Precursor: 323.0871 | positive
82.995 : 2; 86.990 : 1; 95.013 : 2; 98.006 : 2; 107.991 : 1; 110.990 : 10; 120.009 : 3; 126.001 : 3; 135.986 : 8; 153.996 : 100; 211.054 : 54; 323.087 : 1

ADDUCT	[M+H]+
NEUTRAL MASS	322.0787
FORMULA	C15H15FN2O3S
FRAGMENTS	135.986 C6H2NOS+, 110.990 C5H3OS+
SMILES	CC(CNC(=O)c1cc(C(N)=O)cs1)Oc1ccc(F)cc1
INSTRUMENT	Bruker timsTOF Pro 2
COLLISION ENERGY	stepped 20/40/60 eV
CCS	246.4
